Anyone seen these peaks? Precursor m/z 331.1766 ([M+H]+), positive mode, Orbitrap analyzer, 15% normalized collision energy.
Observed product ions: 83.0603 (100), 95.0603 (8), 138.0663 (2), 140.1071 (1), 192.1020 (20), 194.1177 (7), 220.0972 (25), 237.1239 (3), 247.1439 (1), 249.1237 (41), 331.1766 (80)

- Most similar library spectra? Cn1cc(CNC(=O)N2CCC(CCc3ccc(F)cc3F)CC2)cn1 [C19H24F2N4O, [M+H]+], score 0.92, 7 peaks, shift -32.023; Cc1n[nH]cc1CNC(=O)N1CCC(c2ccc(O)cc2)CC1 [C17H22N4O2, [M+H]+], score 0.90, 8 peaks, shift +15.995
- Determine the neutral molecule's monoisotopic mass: 330.1692
- Possible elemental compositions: C17H22N4O3 (+0.4 ppm), C13H26F3N2O2P (+2.8 ppm), C12H23ClN8O (+3.0 ppm), C12H22F4N4O2 (+4.3 ppm), C15H27N2O4P (-4.6 ppm); 20 CHNOPSFCl formulas within 5 ppm
- Which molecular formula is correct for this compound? C17H22N4O3
- Note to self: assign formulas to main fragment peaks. 249.1237 C13H17N2O3+, 220.0972 C12H14NO3+, 83.0603 C4H7N2+
- SMILES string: COc1cc2c(cc1OC)CN(C(=O)NCc1cn[nH]c1C)CC2
